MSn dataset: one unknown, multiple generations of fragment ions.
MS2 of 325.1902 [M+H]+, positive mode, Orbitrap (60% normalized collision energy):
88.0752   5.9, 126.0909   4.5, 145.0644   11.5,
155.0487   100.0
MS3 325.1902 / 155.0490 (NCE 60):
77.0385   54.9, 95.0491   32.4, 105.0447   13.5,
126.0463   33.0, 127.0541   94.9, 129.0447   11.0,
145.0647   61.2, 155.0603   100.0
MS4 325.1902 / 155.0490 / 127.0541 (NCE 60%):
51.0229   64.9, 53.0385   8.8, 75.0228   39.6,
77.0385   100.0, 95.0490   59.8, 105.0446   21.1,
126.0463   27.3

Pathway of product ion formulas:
C20H25N2O2+, minus C9H18N2O gives C11H7O+, minus CO gives C10H7+
Which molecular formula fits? C20H24N2O2
Top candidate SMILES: O=C(NCC1(N2CCOCC2)CCC1)c1cccc2ccccc12
